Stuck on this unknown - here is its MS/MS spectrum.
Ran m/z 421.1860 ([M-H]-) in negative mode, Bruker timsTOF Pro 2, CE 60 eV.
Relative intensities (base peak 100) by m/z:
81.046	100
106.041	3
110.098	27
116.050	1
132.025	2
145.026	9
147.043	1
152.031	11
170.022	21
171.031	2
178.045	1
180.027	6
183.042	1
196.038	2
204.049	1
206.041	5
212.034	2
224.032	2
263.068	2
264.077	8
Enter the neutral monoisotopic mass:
422.1930
Parent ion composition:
C21H24F3N4O2-
What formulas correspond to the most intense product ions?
264.077 C15H10N3O2-; 180.027 C9H4F2NO-; 170.022 C8H3F3N-; 152.031 C8H4F2N-; 145.026 C7H4F3-; 81.046 C4H5N2-
Can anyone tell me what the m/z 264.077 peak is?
C15H10N3O2-
Loss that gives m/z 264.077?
C6H14F3N
What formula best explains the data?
C21H25F3N4O2
Rings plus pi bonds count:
10
Detected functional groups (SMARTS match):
amide, lactam, benzene ring, piperazine, pyrazole, trifluoromethyl
Top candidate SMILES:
CCC(CC)n1nc(C)cc1C(=O)N1CCNC(=O)C1c1ccc(C(F)(F)F)cc1
Which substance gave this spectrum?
4-[3-methyl-1-(pentan-3-yl)-1H-pyrazole-5-carbonyl]-3-[4-(trifluoromethyl)phenyl]piperazin-2-one
